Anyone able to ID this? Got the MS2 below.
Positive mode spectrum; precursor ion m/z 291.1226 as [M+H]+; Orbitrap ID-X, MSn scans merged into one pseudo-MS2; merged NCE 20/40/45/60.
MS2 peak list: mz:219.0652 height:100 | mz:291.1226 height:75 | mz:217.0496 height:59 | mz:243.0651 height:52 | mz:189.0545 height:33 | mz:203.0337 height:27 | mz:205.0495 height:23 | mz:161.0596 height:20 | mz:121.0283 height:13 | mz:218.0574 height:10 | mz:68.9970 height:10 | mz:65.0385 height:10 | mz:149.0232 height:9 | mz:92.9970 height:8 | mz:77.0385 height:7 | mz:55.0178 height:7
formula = C16H18O5
class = Organoheterocyclic compounds / Benzopyrans
smiles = COc1c2c(cc3oc(C)cc(=O)c13)OC(C(C)(C)O)C2
name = 5-O-Methylvisamminol
